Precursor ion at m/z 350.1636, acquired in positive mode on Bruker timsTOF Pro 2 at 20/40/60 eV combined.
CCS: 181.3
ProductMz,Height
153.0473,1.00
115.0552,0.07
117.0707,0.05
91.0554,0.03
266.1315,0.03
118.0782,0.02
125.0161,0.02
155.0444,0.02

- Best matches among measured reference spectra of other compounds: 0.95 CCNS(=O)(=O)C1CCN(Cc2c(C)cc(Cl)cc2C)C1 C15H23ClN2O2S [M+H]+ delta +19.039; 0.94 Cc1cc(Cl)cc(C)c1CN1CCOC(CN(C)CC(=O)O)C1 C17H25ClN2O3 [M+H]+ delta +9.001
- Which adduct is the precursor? [M+H]+
- Predicted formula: C18H24ClN3O2
- Annotation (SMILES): Cc1noc(C(NCc2c(C)cc(Cl)cc2C)C2CCOCC2)n1
